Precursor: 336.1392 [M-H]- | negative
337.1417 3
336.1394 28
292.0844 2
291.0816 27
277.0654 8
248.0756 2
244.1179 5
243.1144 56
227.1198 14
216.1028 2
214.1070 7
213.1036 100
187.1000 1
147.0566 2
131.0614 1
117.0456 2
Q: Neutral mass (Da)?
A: 337.1460
Q: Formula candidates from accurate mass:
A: C9H23N9OS2 (-0.7 ppm), C16H23N3O3S (+1.4 ppm), C16H21ClFN5 (-1.4 ppm), C13H24FN3O4S (-2.0 ppm), C12H25ClN5O2P (+9.0 ppm); 46 CHNOPSFCl formulas within 10 ppm
Q: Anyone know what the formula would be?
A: C16H23N3O3S
Q: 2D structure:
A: CN(C)S(C)(=O)=NC(=O)c1ccc(NC(=O)C2CC2(C)C)cc1
Q: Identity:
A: N-[(dimethylamino)(methyl)oxo-lambda6-sulfanylidene]-4-[(1S)-2,2-dimethylcyclopropaneamido]benzamide
Q: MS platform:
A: Bruker timsTOF Pro 2
Q: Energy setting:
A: 20 eV
Q: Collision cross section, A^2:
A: 193.4
